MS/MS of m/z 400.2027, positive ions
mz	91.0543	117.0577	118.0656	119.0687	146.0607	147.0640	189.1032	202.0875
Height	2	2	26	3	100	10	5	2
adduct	[M+H]+
neutral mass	399.1947
formula	C25H25N3O2
precursor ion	C25H26N3O2+
rdbe	15
smiles	CCC(=O)N1CCc2cc(C(=O)N3CCn4cccc4C3c3ccccc3)ccc21
instrument	Bruker timsTOF Pro 2
collision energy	60 eV
ccs	203.1
